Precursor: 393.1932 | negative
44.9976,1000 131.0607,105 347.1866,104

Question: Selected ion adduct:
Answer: [M+HCOO]-
Question: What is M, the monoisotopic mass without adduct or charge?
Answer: 348.1950
Question: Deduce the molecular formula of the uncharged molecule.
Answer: C21H24N4O
Question: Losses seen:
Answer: CH2O2 (formic acid from the adduct) to 347.1866
Question: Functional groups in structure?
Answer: urea; benzene ring; piperidine; imidazole
Question: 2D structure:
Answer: Cn1c(C2CCCCN2C(=O)NCc2ccccc2)nc2ccccc21
Question: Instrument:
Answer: Orbitrap ID-X
Question: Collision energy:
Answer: NCE 15/20/60 merged
